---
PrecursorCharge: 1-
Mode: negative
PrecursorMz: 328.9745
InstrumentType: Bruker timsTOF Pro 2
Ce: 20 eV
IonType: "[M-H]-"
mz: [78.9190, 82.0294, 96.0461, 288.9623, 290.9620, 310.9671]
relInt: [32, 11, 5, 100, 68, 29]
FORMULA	C12H9BrF2N2O2
SMILES	Cc1cc(CC(=O)Nc2c(F)cc(Br)cc2F)no1
